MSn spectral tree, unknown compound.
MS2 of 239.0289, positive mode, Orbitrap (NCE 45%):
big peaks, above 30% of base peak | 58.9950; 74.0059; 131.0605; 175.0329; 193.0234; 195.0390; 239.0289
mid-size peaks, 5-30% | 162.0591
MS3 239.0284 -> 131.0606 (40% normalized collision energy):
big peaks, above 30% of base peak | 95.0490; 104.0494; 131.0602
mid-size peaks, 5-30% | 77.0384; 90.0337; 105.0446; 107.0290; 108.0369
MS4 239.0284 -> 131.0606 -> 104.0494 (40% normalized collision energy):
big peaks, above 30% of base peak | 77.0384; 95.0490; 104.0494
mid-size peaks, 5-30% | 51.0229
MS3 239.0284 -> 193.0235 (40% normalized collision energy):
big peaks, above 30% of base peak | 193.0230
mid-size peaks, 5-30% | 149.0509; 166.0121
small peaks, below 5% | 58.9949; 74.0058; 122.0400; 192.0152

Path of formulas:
C10H8FN2O2S+ -(CH2O2)-> C9H6FN2S+
Adduct	[M+H]+
Formula	C10H7FN2O2S
Name	2-fluoro-4-[(1,3-thiazol-2-yl)amino]benzoic acid
Smiles	O=C(O)c1ccc(Nc2nccs2)cc1F
